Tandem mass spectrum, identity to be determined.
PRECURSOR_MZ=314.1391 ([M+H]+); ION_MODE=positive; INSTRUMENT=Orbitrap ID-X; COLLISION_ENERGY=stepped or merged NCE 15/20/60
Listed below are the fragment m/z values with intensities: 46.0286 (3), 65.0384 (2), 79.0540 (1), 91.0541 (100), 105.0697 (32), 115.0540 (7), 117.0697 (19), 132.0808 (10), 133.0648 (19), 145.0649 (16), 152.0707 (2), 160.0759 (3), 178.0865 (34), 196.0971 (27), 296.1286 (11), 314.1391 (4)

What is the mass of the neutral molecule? 313.1314. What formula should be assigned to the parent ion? C18H20NO4+. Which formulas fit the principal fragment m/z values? 178.0865 C10H12NO2+; 105.0697 C8H9+; 91.0541 C7H7+. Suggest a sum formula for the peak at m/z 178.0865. C10H12NO2+. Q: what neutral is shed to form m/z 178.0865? C8H8O2. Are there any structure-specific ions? 91.0541 = benzyl/tropylium. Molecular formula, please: C18H19NO4. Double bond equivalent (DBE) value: 10. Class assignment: Phenylpropanoids and polyketides > Phenylpropanoic acids. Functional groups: carboxylic acid; amide; benzene ring. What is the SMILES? O=C(O)C(Cc1ccccc1)CN(O)C(=O)Cc1ccccc1. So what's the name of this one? CPA inhibitor.
